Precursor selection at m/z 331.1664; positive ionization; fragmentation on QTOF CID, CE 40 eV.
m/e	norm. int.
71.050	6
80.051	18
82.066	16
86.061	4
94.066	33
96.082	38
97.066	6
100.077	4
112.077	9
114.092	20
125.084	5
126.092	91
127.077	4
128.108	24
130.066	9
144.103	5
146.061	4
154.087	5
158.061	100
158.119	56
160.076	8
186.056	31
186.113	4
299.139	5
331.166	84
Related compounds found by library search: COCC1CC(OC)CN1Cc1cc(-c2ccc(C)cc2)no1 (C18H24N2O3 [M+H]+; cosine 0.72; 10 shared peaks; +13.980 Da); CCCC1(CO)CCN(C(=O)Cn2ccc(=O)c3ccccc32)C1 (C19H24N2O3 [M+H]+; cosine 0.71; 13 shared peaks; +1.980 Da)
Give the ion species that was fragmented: [M+H]+
Formulas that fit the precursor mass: C12H24F2N2O6 (-3.4 ppm), C18H22N2O4 (+3.5 ppm), C15H26ClF3O2 (+5.4 ppm), C18H23ClN4 (-6.1 ppm), C12H23N6O3P (+6.7 ppm); 47 CHNOPSFCl formulas within 10 ppm
Based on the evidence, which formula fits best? C18H22N2O4
Fragment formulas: 158.119 C8H16NO2+; 158.061 C10H8NO+; 126.092 C7H12NO+
Resolved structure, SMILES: COCC1CC(OC)CN1C(=O)Cn1ccc(=O)c2ccccc21
